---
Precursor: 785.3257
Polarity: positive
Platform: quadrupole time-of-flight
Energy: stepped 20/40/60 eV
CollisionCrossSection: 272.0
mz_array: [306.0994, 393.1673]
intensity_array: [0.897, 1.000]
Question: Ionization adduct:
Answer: [2M+H]+
Question: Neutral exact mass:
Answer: 392.1597
Question: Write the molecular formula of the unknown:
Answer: C20H20N6O3
Question: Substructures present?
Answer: amide; benzene ring; pyridine; morpholine
Question: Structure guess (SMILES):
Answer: Cc1ccc(NC(=O)c2ccc(-n3cncn3)nc2)cc1C(=O)N1CCOCC1
